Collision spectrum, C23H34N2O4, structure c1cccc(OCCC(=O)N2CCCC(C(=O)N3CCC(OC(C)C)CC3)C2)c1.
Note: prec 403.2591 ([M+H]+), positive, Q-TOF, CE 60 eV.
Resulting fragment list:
112.0767[100]
84.0820[96]
107.0502[24]
77.0393[10]
138.0924[9]
124.0763[8]
144.1392[6]
226.1809[6]
149.0607[4]
110.0613[4]
79.0550[4]
166.0871[4]
114.0922[4]
128.0718[2]
255.2080[2]
CCS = 198.2
